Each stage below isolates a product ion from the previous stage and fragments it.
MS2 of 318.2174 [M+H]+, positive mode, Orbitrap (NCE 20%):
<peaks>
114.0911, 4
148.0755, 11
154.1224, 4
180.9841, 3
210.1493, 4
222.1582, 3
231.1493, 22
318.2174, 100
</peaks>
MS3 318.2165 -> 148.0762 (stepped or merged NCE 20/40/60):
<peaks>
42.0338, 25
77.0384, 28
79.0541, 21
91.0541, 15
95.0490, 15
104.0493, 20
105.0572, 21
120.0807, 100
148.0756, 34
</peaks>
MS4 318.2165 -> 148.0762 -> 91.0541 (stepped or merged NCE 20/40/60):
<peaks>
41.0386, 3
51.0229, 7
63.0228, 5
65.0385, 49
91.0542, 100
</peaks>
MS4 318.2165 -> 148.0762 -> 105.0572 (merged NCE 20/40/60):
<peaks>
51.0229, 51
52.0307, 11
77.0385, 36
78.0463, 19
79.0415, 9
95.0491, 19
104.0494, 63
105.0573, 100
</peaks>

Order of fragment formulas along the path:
C18H28N3O2+ -(C9H18N2O)-> C9H10NO+ -(C2H3NO)-> C7H7+
C18H28N3O2+ -(C9H18N2O)-> C9H10NO+ -(C2H3O)-> C7H7N+
Neutral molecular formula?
C18H27N3O2
Assigned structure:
CN(C)c1cccc(C(=O)NCC2(N3CCOCC3)CCC2)c1
